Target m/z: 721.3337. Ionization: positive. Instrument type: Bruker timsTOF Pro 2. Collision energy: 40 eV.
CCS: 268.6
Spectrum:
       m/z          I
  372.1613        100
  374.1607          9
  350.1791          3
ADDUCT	[2M+Na]+
NEUTRAL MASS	349.1712
FORMULA	C19H27NO3S
GROUPS	amide, sulfone, benzene ring
SMILES	O=C(CS(=O)(=O)C1CCCC1)N1CCCC(c2ccccc2)CC1
NAME	2-(cyclopentanesulfonyl)-1-(4-phenylazepan-1-yl)ethan-1-one
